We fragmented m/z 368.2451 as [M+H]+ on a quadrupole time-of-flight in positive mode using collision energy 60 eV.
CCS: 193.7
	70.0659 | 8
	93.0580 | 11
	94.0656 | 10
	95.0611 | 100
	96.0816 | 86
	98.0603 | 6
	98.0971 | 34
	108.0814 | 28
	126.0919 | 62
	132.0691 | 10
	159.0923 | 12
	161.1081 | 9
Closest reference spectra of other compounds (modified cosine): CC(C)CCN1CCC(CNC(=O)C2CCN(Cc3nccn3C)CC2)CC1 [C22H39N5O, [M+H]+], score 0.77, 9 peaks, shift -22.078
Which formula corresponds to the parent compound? C21H29N5O
Predicted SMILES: c1ccc(N2CCCC2)c(NC(=O)C2CCN(Cc3nccn3C)CC2)c1
